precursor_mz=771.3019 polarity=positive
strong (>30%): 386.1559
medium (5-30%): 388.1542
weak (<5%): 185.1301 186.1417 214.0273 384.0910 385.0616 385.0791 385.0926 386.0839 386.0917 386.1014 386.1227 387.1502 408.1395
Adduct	[2M+H]+
Formula	C20H23N3O3S
Fragments	214.0273 C7H8N3O3S+
Smiles	NS(=O)(=O)c1ccc(C(=O)N2CC3(CCCCC3)C2c2ccccc2)nc1
Instrument	Bruker timsTOF Pro 2
Collision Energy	20 eV
Ccs	278.1
